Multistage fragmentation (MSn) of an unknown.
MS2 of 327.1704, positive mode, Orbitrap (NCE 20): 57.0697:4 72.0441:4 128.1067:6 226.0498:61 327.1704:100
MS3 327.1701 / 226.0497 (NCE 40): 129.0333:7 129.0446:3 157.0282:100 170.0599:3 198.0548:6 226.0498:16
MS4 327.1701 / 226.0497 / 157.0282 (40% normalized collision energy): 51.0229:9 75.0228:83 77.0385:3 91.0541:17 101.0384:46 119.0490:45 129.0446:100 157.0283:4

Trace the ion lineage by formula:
C19H23N2O3+, minus C6H15N gives C13H8NO3+
{"adduct": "[M+H]+", "formula": "C19H22N2O3", "name": "N-BUTYL-N-ETHYL-1-METHYL-4-OXO-1H,4H-CHROMENO[4,3-B]PYRROLE-2-CARBOXAMIDE", "smiles": "CCCCN(CC)C(=O)c1cc2c(=O)oc3ccccc3c2n1C"}
